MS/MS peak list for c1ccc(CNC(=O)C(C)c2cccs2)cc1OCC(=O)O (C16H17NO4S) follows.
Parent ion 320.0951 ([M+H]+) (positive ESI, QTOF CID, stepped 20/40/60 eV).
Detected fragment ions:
dominant [>30%]: 107.050 [C7H7O+], 165.055 [C9H9O3+] | intermediate [5-30%]: 77.039 [C6H5+], 320.095 [C16H18NO4S+], 125.042, 113.042 [C6H9S+], 111.027 [C6H7S+], 79.055 [C6H7+], 91.055 [C7H7+] | minor [<5%]: 140.053 [C7H10NS+], 85.011 [C4H5S+], 274.090 [C15H16NO2S+], 231.084, 197.096, 164.072 [C9H10NO2+]
CCS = 173.8
